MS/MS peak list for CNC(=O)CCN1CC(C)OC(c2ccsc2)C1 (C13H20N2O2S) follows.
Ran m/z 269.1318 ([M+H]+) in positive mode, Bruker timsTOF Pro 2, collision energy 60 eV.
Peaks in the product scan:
77.039 [16]  80.050 [10]  97.011 [100]  109.011 [13]  110.019 [19]
111.027 [44]  118.066 [10]  136.022 [23]
